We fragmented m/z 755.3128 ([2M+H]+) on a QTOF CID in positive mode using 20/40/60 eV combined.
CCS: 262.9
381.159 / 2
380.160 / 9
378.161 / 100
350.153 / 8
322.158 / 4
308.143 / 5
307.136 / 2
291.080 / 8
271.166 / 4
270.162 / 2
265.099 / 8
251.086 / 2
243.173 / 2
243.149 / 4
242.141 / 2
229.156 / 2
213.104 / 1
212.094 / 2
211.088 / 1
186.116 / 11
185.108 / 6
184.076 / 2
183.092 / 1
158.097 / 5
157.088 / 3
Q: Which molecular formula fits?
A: C17H23N5O3S
Q: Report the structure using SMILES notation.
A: CCCNC(=O)c1nnn(-c2cccc3c2CCN(S(C)(=O)=O)C3)c1C
Q: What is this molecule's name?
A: 1-(2-methanesulfonyl-1,2,3,4-tetrahydroisoquinolin-5-yl)-5-methyl-N-propyl-1H-1,2,3-triazole-4-carboxamide
